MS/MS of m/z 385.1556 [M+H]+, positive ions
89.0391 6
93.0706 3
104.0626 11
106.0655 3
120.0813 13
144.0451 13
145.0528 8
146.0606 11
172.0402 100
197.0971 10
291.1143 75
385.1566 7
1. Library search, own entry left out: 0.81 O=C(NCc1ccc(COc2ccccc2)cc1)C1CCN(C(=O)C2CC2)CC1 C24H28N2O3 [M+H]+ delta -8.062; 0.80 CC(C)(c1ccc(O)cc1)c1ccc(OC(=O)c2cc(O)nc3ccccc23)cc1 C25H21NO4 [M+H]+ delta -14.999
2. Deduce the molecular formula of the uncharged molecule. C24H20N2O3
3. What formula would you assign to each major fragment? 291.1143 C18H15N2O2+, 172.0402 C10H6NO2+, 144.0451 C9H6NO+, 120.0813 C8H10N+, 104.0626 C8H8+
4. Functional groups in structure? amide, benzene ring, pyridine
5. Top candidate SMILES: O=C(NCc1ccc(COc2ccccc2)cc1)c1c[nH]c(=O)c2ccccc12
6. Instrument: Bruker timsTOF Pro 2
7. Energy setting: stepped 20/40/60 eV
8. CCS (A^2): 179.1
